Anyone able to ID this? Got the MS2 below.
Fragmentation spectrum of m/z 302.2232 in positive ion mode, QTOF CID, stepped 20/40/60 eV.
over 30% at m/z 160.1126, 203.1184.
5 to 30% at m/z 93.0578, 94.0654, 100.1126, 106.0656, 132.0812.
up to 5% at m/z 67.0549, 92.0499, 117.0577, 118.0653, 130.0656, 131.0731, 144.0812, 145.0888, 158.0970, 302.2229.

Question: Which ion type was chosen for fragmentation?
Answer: [M+H]+
Question: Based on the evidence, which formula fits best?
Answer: C18H27N3O
Question: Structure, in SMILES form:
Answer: CN(CC1CCC1)C(=O)NC(c1ccccn1)C1CCCC1
